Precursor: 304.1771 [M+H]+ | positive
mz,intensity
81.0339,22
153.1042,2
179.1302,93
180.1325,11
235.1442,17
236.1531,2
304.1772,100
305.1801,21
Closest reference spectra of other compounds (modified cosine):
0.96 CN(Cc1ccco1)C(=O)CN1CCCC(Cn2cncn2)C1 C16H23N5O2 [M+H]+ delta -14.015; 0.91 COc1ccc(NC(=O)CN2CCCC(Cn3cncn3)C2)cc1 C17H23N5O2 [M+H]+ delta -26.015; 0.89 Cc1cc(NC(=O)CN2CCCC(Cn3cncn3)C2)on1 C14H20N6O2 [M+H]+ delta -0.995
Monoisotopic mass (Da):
303.1695
State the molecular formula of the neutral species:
C15H21N5O2
Deduced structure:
O=C(CN1CCCC(Cn2cncn2)C1)NCc1ccco1
Identify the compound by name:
N-[(furan-2-yl)methyl]-2-{3-[(1H-1,2,4-triazol-1-yl)methyl]piperidin-1-yl}acetamide
Instrument:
Bruker timsTOF Pro 2
Which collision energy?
20 eV
Collision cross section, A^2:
173.1
